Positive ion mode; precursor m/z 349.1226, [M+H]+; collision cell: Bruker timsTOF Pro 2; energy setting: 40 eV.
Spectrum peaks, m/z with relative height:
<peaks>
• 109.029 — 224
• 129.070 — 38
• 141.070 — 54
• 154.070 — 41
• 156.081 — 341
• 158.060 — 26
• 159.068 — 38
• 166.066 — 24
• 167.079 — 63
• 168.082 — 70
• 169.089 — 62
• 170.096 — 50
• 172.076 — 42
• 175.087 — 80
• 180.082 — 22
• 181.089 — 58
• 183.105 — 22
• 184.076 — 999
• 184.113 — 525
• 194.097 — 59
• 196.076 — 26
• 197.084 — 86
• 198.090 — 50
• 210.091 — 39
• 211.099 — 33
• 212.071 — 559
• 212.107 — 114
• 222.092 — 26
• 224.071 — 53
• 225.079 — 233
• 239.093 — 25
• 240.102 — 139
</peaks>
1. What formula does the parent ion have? C17H21N2O4S+
2. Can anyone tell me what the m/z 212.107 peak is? C14H14NO+
3. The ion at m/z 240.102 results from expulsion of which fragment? C2H7NO2S
4. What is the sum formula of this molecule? C17H20N2O4S
5. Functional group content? amide, sulfonamide, benzene ring, furan
6. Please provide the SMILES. Cc1ccoc1C(=O)N1CCCc2ccc(S(=O)(=O)N(C)C)cc21
7. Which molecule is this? N,N-dimethyl-1-(3-methylfuran-2-carbonyl)-1,2,3,4-tetrahydroquinoline-7-sulfonamide
